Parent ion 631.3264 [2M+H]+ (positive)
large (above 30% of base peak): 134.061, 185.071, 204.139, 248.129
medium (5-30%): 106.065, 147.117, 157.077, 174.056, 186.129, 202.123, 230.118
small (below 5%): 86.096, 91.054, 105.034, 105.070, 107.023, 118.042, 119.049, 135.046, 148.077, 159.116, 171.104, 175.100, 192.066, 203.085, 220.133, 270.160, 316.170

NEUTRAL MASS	315.1583
FORMULA	C17H21N3O3
DIAGNOSTIC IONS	105.034 = benzoyl, 86.096 = leucine/isoleucine immonium
SMILES	CCC(C)C(NC(=O)c1ccc(Cn2cccn2)cc1)C(=O)O
INSTRUMENT	Bruker timsTOF Pro 2
COLLISION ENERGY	60 eV
CCS	249.7
